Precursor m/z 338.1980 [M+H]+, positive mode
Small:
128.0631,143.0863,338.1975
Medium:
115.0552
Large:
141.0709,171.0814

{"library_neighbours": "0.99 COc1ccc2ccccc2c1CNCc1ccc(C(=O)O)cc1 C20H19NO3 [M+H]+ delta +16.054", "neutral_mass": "337.1903", "candidate_formulas": "C19H23N5O (+1.4 ppm), C11H24F5N5O (+1.8 ppm), C14H23F4N5 (+5.2 ppm); 24 CHNOPSFCl formulas within 10 ppm", "formula": "C19H23N5O", "precursor_ion": "C19H24N5O+", "fragments": "171.0814 C12H11O+, 143.0863 C11H11+, 141.0709 C11H9+, 115.0552 C9H7+", "smiles": "COc1ccc2ccccc2c1CN1CCC(n2cc(CN)nn2)C1", "instrument": "Bruker timsTOF Pro 2", "collision_energy": "20/40/60 eV combined", "ccs": "181.7"}
